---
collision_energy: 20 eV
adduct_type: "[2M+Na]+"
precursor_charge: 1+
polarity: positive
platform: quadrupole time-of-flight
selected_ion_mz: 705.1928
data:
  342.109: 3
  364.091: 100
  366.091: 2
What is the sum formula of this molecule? C17H15N3O5.
